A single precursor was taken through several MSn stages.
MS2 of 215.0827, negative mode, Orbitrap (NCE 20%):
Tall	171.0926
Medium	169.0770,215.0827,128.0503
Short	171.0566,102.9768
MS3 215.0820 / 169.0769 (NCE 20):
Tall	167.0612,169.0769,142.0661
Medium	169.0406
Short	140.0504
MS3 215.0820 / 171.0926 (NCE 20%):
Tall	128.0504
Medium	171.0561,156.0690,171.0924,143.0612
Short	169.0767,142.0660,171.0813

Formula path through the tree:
C12H11N2O2-, minus CH2O2 gives C11H9N2-
C12H11N2O2-, minus CO2 gives C11H11N2-
Determine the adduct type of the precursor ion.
[M-H]-
Elemental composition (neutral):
C12H12N2O2
Name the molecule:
2-(dimethylamino)quinoline-4-carboxylic acid
Structure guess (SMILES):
CN(C)c1cc(C(=O)O)c2ccccc2n1
